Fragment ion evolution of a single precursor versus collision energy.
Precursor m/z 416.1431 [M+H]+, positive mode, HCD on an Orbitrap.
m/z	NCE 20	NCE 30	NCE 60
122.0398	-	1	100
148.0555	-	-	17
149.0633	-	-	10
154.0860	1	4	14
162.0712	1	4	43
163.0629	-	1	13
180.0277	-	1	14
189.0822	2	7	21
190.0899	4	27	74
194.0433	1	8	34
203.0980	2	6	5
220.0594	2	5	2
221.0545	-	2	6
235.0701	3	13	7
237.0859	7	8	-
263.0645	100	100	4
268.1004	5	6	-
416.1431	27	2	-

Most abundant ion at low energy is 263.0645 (C13H12FN2OS+); at high energy it is 122.0398 (C7H5FN+).
1. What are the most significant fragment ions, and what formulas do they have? 263.0645 C13H12FN2OS+, 235.0701 C12H12FN2S+, 189.0822 C11H10FN2+, 163.0629 C9H9NO2+, 162.0712 C10H9FN+, 154.0860 C8H12NO2+, 148.0555 C9H7FN+, 122.0398 C7H5FN+
2. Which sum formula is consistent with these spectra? C21H22FN3O3S
3. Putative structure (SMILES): COc1ccc(NC(=O)CSC2=NC(C)(C)N=C2c2cccc(F)c2)cc1OC
